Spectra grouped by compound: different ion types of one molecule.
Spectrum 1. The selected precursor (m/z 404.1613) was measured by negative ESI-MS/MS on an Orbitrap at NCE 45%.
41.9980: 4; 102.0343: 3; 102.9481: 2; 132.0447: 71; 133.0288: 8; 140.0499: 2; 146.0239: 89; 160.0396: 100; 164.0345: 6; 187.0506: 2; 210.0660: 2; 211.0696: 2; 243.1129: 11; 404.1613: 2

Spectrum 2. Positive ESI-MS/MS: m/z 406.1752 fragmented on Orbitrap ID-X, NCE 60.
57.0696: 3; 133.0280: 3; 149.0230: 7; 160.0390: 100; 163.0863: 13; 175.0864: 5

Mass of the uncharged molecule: 405.1686 from 404.1613 as [M-H]-; 405.1679 from 406.1752 as [M+H]+.
formula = C23H23N3O4
fragments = from the [M-H]- precursor, 243.1129 C14H15N2O2-, 160.0396 C9H6NO2-, 146.0239 C8H4NO2-, 133.0288 C8H5O2-, 132.0447 C8H6NO-
smiles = CC(C)CN1C(=O)CCc2cc(NC(=O)CN3C(=O)c4ccccc4C3=O)ccc21
